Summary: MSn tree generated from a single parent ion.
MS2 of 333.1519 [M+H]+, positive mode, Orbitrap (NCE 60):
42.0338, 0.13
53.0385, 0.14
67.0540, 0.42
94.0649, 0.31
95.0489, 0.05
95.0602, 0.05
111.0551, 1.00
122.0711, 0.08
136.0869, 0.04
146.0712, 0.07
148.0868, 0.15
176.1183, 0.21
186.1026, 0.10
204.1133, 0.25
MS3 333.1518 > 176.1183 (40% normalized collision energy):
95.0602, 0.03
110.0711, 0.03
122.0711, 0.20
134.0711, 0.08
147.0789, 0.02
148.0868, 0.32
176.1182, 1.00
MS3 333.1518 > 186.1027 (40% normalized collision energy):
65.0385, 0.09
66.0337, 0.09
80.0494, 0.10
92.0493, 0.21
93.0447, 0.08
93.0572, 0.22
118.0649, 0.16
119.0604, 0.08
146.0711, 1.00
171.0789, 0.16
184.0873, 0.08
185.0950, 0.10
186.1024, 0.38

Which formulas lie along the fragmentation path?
C17H19F2N4O+ -(C7H5F2NO)-> C10H14N3+
C17H19F2N4O+ -(C6H7F2NO)-> C11H12N3+
Formula: C17H18F2N4O
Smiles: c1(F)ccc(NC(=O)C2CCCN(c3ccc(C)nn3)C2)c(F)c1
